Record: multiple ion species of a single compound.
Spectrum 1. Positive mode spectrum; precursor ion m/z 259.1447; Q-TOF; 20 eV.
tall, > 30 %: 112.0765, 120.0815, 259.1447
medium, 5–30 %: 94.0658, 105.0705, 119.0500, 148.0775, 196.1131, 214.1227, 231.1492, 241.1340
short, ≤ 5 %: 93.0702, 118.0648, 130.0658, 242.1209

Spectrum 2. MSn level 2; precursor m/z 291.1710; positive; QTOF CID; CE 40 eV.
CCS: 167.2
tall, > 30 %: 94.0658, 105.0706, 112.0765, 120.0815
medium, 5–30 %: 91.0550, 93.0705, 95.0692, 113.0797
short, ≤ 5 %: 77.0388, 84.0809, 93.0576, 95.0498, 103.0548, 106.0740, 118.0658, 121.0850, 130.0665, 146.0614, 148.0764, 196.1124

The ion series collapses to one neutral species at 290.1636 from 259.1447 as [M+H-CH3OH]+, 290.1637 from 291.1710 as [M+H]+.
Formula: C16H22N2O3
Which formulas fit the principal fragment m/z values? from the [M+H]+ precursor, 120.0815 C8H10N+, 112.0765 C6H10NO+, 105.0706 C8H9+, 94.0658 C6H8N+, 93.0705 C7H9+
Give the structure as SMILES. c1cccc(CNC(=O)C2CC3OCCC3N2)c1COC
